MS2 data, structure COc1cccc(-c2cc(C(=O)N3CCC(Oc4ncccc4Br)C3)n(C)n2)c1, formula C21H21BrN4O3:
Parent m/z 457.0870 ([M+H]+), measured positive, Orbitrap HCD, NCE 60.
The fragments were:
284.1390 5
268.9915 2
244.1078 2
215.0812 100
187.0863 38
173.9546 29
172.0628 5
146.0597 81
96.0441 23
69.0333 4
68.0493 6
